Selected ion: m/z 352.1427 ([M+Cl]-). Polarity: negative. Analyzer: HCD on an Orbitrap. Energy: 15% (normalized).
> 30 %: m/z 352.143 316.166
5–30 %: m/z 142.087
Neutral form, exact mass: 317.1739
Deduce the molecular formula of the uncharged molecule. C17H23N3O3
Candidate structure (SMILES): Cc1noc(-c2ccccc2)c1NC(=O)NC(C)(C)C(C)(C)O
